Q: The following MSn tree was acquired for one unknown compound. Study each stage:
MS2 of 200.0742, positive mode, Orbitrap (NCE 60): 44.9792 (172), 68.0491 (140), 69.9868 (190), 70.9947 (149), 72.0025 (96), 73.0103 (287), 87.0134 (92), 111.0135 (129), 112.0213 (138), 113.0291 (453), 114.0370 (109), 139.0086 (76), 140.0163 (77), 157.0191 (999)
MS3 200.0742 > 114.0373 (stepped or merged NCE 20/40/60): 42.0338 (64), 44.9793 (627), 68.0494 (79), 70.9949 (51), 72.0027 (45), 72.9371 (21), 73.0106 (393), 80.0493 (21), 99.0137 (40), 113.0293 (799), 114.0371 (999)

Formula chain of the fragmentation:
C9H14NO2S+ -(C4H6O2)-> C5H8NS+
Ionization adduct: [M+H]+. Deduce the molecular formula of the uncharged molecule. C9H13NO2S. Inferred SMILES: Cc1nc(CC(C)C)sc1C(=O)O.
